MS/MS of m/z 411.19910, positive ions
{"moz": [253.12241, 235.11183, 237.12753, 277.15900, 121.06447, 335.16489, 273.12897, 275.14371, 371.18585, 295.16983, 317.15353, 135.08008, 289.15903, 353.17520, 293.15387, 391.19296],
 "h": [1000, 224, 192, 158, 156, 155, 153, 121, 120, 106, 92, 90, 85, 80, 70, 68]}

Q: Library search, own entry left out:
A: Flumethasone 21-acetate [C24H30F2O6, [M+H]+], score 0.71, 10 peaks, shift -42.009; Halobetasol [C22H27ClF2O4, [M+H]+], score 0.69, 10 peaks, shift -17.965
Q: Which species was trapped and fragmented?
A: [M+H]+
Q: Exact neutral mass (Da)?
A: 410.1905
Q: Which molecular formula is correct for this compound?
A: C22H28F2O5
Q: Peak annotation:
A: 335.16489 C19H24FO4+, 253.12241 C17H17O2+, 121.06447 C8H9O+
Q: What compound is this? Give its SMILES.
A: CC1CC2C3CC(F)C4=CC(=O)C=CC4(C)C3(F)C(O)CC2(C)C1(O)C(=O)CO
Q: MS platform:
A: Orbitrap ID-X
Q: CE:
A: 15% (normalized)
